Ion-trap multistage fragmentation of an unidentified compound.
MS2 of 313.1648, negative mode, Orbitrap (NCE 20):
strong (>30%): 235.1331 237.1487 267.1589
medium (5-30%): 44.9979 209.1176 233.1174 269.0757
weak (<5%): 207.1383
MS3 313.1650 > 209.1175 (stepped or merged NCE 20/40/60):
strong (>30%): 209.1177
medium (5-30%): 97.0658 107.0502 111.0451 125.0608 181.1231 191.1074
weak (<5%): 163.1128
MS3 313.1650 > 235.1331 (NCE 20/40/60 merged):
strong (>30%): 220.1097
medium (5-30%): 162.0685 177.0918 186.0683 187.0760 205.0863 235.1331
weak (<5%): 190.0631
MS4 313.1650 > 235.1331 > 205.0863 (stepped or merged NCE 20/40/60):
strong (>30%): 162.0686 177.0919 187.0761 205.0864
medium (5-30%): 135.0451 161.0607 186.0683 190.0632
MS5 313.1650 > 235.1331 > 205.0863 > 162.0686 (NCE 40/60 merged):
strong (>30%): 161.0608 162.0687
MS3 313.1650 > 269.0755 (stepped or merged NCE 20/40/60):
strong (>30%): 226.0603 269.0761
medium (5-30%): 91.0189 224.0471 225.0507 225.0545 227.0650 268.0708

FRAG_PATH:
C16H25O6- -(C4H8O3)-> C12H17O3-
C16H25O6- -(C2H6O3)-> C14H19O3- -(C2H6)-> C12H13O3- -(C2H3O)-> C10H10O2-
- What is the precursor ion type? [M+HCOO]-
- Formula: C15H24O4
- State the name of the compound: Ustusol b
- Compound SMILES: CC1=CC(=O)C2C(C)(C)CC(O)CC2(C)C1(O)CO
- In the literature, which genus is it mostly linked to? Aspergillus
